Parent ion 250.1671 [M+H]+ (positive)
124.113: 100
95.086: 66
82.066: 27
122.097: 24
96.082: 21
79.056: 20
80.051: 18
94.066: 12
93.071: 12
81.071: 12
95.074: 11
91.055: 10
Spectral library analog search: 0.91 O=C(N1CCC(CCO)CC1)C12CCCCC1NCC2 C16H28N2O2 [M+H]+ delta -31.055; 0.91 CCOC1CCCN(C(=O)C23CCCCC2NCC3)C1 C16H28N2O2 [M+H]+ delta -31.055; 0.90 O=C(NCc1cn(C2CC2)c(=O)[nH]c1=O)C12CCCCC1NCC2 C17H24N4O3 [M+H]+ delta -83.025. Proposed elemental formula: C12H19N5O. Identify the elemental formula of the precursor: C12H20N5O+. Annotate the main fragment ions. 124.113 C8H14N+, 95.086 C7H11+, 82.066 C5H8N+. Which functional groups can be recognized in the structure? amide, secondary amine, pyrrolidine. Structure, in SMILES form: O=C(NCc1c[nH]nn1)C12CCCCC1NCC2. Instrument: Bruker timsTOF Pro 2. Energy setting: 60 eV. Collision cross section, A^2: 160.7.
